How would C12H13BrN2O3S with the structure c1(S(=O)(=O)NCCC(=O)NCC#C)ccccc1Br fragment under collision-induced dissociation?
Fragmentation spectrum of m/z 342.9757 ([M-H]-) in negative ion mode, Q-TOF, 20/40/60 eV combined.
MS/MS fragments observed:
63.961=0.02
77.965=0.05
78.919=0.74
96.046=0.49
141.000=0.04
157.074=0.02
180.012=0.06
181.013=0.03
233.923=0.34
259.938=1.00
342.977=0.33
Collision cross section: 164.9
